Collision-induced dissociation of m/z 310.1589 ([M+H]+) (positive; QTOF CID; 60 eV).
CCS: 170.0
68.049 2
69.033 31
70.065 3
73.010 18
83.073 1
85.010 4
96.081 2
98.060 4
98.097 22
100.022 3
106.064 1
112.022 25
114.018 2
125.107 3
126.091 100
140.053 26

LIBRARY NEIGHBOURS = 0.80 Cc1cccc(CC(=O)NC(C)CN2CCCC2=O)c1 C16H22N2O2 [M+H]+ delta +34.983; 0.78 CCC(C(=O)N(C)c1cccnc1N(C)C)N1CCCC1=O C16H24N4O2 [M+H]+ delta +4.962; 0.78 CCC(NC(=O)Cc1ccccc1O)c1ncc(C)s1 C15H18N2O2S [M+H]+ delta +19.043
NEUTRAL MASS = 309.1511
FORMULA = C15H23N3O2S
FRAGMENTS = 140.053 C7H10NS+, 126.091 C7H12NO+, 112.022 C5H6NS+, 98.097 C6H12N+, 69.033 C4H5O+
DIAGNOSTIC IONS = 70.065 = pyrrolinium (proline/pyrrolidine immonium)
SMILES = CCC(NC(=O)C(CC)N1CCCC1=O)c1ncc(C)s1
